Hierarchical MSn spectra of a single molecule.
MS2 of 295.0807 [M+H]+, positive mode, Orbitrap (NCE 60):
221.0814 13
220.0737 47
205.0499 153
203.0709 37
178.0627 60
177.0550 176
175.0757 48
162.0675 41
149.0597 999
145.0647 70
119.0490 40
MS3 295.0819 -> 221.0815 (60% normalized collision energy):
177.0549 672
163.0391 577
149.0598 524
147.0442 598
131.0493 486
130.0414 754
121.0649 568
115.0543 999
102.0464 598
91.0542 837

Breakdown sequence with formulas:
C14H15O7+ -(C2H2O3)-> C12H13O4+
FORMULA: C14H14O7
CLASS: Isocoumarins and derivatives
SMILES: COc1cc(OC)c2c(=O)oc(CC(O)C(=O)O)cc2c1
